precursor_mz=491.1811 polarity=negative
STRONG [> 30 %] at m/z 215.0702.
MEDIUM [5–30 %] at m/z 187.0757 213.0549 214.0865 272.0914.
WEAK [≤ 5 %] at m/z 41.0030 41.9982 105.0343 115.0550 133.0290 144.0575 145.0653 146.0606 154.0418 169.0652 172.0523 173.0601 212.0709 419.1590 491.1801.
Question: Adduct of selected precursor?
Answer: [M-H]-
Question: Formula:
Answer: C27H28N2O7
Question: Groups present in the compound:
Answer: carboxylic acid; amide; benzene ring
Question: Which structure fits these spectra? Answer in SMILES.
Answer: Cc1cc(OCC(=O)NC(Cc2ccccc2)C(=O)NCCC(=O)O)c2c3c(c(=O)oc2c1)CCC3
Question: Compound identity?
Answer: EiM07-17368
Question: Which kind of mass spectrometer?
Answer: Orbitrap ID-X, MSn scans merged into one pseudo-MS2
Question: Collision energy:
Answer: merged NCE 20/30/40/60
